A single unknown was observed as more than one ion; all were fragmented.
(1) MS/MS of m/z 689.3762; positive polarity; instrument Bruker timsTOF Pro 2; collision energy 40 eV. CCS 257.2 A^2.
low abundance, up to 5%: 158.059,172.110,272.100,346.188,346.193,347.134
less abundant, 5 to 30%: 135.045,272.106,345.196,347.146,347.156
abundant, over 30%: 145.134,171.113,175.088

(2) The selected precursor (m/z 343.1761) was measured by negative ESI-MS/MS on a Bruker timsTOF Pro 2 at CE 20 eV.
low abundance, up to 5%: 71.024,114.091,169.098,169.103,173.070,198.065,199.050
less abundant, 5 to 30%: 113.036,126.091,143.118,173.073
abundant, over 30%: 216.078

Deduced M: 344.1845 from 689.3762 as [2M+H]+, 344.1834 from 343.1761 as [M-H]-.
- Formula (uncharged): C18H24N4O3
- Which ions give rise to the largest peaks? from the [2M+H]+ precursor, 175.088 C10H11N2O+, 171.113 C8H15N2O2+, 145.134 C7H17N2O+
- SMILES: CCC(C)NC(=O)CCNC(=O)NCc1cc(-c2ccccc2)no1
